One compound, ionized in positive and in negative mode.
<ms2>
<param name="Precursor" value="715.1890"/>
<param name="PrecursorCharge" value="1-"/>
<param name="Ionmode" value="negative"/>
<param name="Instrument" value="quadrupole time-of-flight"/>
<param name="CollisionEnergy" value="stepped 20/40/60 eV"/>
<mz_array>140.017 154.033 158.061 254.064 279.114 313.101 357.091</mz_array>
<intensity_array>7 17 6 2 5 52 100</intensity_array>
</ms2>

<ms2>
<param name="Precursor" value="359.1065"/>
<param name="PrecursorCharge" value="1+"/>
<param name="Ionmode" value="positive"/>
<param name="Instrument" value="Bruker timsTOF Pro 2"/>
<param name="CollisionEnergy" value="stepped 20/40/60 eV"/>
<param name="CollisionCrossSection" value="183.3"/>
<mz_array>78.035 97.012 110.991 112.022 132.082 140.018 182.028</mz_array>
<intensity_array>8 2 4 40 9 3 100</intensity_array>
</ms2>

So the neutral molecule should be 358.0981 from 715.1890 as [2M-H]-; 358.0992 from 359.1065 as [M+H]+.
Formula:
C18H18N2O4S
Write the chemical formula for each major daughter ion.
from the [2M-H]- precursor, 357.091 C18H17N2O4S-; 313.101 C17H17N2O2S-; 154.033 C7H8NOS-; 140.017 C6H6NOS-
Annotation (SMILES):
CC(=O)NCc1ccc(C(=O)N2Cc3ccccc3CC2C(=O)O)s1
Name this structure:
2-[5-(acetamidomethyl)thiophene-2-carbonyl]-1,2,3,4-tetrahydroisoquinoline-3-carboxylic acid
